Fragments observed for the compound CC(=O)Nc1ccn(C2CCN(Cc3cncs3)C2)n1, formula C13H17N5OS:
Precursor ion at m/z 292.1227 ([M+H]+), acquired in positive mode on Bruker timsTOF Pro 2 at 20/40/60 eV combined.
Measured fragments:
No.;peak_mz;rel. int.
1;98.007;100
2;292.123;59
3;250.112;21
4;167.065;12
5;82.066;12
6;70.995;7
7;223.065;3
8;70.065;3
9;274.114;2
10;68.050;2
Collision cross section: 161.7
